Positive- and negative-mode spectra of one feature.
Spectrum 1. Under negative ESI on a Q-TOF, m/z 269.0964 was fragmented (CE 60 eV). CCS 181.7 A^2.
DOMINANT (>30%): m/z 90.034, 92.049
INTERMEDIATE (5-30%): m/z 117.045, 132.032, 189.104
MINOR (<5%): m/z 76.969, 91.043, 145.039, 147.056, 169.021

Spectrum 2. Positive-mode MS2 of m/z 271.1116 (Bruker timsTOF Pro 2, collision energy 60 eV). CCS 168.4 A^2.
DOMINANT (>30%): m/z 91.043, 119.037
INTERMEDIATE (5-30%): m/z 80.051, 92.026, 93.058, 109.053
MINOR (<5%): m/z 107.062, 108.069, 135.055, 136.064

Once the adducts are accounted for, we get 270.1037 from 269.0964 as [M-H]-; 270.1043 from 271.1116 as [M+H]+.
Question: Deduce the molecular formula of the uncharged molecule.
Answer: C12H18N2O3S
Question: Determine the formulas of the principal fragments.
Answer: from the [M-H]- precursor, 189.104 C11H13N2O-; 132.032 C7H4N2O-; 117.045 C7H5N2-; 92.049 C6H6N-; 90.034 C6H4N-
Question: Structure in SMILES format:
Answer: CC(C)CNC(=O)c1ccc(NS(C)(=O)=O)cc1
